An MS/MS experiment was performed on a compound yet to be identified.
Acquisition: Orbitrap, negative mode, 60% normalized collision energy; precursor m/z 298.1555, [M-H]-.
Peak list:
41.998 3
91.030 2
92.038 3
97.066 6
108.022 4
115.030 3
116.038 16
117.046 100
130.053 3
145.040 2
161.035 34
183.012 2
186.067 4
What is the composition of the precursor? C17H20N3O2-. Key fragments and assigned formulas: 186.067 C10H8N3O-, 117.046 C7H5N2-, 116.038 C7H4N2-, 108.022 C6H4O2-, 97.066 C6H9O-. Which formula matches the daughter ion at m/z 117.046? C7H5N2-. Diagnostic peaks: 41.998 = cyanate. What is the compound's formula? C17H21N3O2. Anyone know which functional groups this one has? amide, benzene ring, imidazole. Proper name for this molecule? 10-(1H-1,3-benzodiazole-4-carbonyl)-7-oxa-10-azaspiro[4.6]undecane. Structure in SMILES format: O=C(c1cccc2[nH]cnc12)N1CCOCC2(CCCC2)C1.
